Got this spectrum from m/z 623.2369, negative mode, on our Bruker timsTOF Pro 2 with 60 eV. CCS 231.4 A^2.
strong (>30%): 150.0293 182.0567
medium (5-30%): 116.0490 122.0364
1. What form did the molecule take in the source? [2M-H]-
2. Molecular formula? C16H16N4O3
3. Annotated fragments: 182.0567 C7H8N3O3-; 150.0293 C6H4N3O2-; 122.0364 C5H4N3O-; 116.0490 C8H6N-
4. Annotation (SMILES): c1c[nH]nc1C(=O)NC(Cc1c[nH]c2ccccc12)C(=O)OC
